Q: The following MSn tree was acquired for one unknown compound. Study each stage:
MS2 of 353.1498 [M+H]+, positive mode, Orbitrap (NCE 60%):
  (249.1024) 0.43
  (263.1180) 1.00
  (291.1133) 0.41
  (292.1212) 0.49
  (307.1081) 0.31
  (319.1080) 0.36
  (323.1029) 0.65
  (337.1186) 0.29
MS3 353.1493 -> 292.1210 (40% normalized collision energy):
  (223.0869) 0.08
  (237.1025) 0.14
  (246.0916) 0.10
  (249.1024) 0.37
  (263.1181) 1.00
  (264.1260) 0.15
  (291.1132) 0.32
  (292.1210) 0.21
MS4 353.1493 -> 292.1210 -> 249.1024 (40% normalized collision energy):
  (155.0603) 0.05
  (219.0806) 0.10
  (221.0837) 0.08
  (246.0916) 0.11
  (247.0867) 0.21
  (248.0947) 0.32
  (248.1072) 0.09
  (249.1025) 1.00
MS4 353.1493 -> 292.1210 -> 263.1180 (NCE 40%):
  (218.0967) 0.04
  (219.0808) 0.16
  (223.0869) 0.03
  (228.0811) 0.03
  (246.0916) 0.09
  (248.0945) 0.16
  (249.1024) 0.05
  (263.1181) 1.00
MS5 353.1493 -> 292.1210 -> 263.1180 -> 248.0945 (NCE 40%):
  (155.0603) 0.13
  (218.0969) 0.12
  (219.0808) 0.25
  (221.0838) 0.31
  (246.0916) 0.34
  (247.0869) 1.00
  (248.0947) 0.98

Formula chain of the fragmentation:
C20H21N2O4+ -(C2H5O2)-> C18H16N2O2+ -(C2H3O)-> C16H13N2O+
C20H21N2O4+ -(C2H5O2)-> C18H16N2O2+ -(CHO)-> C17H15N2O+ -(CH3)-> C16H12N2O+
Formula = C20H20N2O4
Smiles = COc1cc(-c2cc(-c3cccc(O)c3)cnc2N)cc(OC)c1OC
